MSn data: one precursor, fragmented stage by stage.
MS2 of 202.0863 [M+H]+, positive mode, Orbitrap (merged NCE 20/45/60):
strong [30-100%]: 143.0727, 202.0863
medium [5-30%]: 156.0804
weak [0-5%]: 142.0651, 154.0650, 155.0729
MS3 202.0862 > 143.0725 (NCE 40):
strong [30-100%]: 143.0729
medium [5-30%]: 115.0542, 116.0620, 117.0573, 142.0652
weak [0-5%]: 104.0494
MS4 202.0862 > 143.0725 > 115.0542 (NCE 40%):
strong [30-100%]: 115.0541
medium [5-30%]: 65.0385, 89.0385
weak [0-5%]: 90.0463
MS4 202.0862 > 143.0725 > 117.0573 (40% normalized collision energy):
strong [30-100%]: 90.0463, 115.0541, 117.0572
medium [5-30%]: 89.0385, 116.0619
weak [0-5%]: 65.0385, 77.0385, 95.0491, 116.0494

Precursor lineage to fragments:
C12H12NO2+ -(C2H3O2)-> C10H9N+ -(CH2N)-> C9H7+
C12H12NO2+ -(C2H3O2)-> C10H9N+ -(C2H2)-> C8H7N+
Give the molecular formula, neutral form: C12H11NO2. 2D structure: O=C(O)CCc1ccnc2ccccc12. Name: 4-quinolinepropanoic acid.
